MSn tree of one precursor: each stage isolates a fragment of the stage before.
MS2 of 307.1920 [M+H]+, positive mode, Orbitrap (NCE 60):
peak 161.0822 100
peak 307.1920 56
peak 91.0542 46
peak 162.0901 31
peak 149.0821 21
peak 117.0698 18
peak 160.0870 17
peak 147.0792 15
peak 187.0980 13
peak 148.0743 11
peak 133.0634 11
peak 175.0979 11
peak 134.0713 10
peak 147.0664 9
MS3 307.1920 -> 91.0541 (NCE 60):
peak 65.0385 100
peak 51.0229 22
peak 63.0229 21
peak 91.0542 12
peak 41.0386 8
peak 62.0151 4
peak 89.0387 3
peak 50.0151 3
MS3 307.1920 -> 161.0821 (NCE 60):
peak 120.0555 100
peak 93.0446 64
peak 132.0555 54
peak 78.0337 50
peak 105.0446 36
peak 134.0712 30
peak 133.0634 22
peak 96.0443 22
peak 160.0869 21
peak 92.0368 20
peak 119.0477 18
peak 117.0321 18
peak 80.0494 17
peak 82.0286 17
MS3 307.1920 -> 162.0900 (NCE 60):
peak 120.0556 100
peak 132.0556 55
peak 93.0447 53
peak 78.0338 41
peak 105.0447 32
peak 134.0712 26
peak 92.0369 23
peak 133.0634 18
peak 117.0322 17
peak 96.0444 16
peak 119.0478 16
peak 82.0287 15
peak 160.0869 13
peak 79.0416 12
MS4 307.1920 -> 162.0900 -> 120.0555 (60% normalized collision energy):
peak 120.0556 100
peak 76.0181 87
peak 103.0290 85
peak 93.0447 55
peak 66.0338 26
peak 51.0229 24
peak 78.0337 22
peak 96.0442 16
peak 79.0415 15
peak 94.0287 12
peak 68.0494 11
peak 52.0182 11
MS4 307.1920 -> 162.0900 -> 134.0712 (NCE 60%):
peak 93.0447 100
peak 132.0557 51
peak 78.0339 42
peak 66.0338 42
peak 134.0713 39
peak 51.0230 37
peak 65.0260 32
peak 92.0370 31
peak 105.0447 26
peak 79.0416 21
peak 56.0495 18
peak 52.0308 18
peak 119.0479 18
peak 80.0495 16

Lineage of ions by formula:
C19H23N4+ -(C12H16N4)-> C7H7+
C19H23N4+ -(C11H14)-> C8H9N4+
C19H23N4+ -(C11H13)-> C8H10N4+ -(C2H4N)-> C6H6N3+
C19H23N4+ -(C11H13)-> C8H10N4+ -(CH2N)-> C7H8N3+
- Formula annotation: C19H22N4
- Annotated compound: 4-benzyl-1-{3-methyl-3H-imidazo[4,5-b]pyridin-2-yl}piperidine
- SMILES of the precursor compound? Cn1c(N2CCC(Cc3ccccc3)CC2)nc2cccnc21
